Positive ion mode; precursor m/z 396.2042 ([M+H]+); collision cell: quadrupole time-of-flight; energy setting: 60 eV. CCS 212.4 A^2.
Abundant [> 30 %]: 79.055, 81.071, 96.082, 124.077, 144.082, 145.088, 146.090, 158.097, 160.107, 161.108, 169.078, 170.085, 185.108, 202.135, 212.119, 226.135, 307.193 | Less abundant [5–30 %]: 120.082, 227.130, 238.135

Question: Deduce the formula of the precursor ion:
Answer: C21H26N5O3+
Question: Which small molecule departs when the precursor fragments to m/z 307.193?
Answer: C2H3NO3
Question: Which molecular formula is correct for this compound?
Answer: C21H25N5O3
Question: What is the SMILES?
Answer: Cc1cc(C)cc(-n2nc(NC(=O)C3CCC4(CC3)NC(=O)NC4=O)cc2C)c1
